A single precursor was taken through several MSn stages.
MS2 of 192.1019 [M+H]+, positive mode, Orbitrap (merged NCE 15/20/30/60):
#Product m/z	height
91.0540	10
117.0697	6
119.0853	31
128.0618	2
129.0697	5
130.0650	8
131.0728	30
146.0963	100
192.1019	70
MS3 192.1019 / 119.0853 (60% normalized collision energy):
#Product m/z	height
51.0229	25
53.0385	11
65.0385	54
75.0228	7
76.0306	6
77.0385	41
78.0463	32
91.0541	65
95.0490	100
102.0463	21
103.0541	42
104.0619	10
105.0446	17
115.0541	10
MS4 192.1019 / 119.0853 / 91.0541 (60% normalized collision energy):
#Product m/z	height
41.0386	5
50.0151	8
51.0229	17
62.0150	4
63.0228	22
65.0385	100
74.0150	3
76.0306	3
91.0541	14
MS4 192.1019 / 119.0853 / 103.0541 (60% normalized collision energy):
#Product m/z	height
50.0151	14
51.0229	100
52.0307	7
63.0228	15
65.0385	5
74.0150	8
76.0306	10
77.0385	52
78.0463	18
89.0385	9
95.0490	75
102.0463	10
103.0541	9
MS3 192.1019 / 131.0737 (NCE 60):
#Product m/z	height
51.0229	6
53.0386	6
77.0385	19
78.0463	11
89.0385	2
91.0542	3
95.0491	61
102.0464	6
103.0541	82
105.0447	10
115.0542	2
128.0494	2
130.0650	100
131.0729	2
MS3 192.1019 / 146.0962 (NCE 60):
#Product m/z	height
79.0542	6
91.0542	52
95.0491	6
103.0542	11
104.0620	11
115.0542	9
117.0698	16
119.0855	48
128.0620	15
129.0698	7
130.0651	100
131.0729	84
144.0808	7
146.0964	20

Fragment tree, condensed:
C11H14NO2+, minus C2H3NO2 gives C9H11+, minus C2H4 gives C7H7+
C11H14NO2+, minus C2H3NO2 gives C9H11+, minus CH4 gives C8H7+
C11H14NO2+, minus C2H5O2 gives C9H9N+
C11H14NO2+, minus CH2O2 gives C10H12N+
{"formula": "C11H13NO2", "smiles": "Cc1cccc2c1CCNC2C(=O)O", "name": "5-methyl-1,2,3,4-tetrahydroisoquinoline-1-carboxylic acid"}
